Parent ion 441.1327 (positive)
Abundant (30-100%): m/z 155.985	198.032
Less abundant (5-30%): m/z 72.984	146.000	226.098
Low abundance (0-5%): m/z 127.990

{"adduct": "[M+H]+", "formula": "C22H21ClN4O4", "precursor_ion": "C22H22ClN4O4+", "fragments": "226.098 C13H12N3O+", "smiles": "CC(C)Oc1ncc(-c2nc(-c3cccc4c3ccn4CCCC(=O)O)no2)cc1Cl", "instrument": "Orbitrap ID-X", "collision_energy": "merged NCE 15/20/60"}
